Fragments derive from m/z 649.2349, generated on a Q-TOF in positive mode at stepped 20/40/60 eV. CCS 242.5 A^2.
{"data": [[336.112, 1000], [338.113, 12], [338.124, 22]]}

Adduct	[2M+Na]+
Formula	C17H16FN3O2
